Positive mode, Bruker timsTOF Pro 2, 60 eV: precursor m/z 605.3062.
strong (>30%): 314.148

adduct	[2M+Na]+
formula	C15H21N3O3
rdbe	7
